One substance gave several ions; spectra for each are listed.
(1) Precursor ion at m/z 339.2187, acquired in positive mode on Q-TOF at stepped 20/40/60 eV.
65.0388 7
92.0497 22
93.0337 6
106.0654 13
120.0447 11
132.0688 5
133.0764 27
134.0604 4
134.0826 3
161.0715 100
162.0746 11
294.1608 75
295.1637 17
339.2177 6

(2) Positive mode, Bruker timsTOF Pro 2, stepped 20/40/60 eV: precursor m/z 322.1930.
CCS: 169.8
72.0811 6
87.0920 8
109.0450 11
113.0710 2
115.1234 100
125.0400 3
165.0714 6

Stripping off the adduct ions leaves 321.1849 from 339.2187 as [M+NH4]+, 321.1857 from 322.1930 as [M+H]+.
1. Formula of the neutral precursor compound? C17H24FN3O2
2. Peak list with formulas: from the [M+H]+ precursor, 165.0714 C10H10FO+; 115.1234 C6H15N2+; 109.0450 C7H6F+; 87.0920 C4H11N2+; 72.0811 C4H10N+
3. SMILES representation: CN1CCCN(C(=O)NC2CCCOc3ccc(F)cc32)CC1
4. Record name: N-(7-fluoro-2,3,4,5-tetrahydro-1-benzoxepin-5-yl)-4-methyl-1,4-diazepane-1-carboxamide
